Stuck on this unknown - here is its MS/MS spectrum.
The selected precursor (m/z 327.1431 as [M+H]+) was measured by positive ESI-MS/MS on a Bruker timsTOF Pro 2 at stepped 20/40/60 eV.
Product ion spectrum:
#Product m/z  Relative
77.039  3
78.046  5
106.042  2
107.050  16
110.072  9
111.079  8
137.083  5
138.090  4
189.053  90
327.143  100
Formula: C15H17F3N4O
Smiles: Cc1nnc2n1CCN(Cc1ccc(OCC(F)(F)F)cc1)C2
